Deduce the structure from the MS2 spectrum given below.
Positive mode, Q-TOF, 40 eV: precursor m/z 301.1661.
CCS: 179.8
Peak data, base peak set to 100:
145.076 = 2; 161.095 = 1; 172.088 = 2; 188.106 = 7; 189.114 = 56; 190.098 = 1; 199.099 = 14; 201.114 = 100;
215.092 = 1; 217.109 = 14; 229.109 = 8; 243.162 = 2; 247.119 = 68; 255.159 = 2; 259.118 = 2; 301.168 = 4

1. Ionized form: [M+H]+
2. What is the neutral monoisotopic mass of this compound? 300.1586
3. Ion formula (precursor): C16H21N4O2+
4. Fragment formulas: 247.119 C12H15N4O2+, 229.109 C12H13N4O+, 217.109 C11H13N4O+, 201.114 C11H13N4+, 199.099 C11H11N4+, 189.114 C10H13N4+, 188.106 C12H14NO+
5. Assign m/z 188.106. C12H14NO+
6. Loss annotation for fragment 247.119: C4H6
7. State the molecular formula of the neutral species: C16H20N4O2
8. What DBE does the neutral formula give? 9
9. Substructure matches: amide; benzene ring
10. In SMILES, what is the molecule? Cc1nnc(-c2cccc(NC(=O)COCC3CC3)c2)n1C
11. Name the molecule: 2-(cyclopropylmethoxy)-N-[3-(4,5-dimethyl-4H-1,2,4-triazol-3-yl)phenyl]acetamide
